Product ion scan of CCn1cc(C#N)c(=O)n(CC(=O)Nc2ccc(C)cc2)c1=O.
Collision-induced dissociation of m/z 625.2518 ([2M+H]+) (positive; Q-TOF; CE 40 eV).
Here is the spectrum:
Product m/z	relative abundance	Ion
206.0570	100	C9H8N3O3+
178.0630	13	C8H8N3O2+
166.0631	8
313.1284	7	C16H17N4O3+
CCS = 239.4
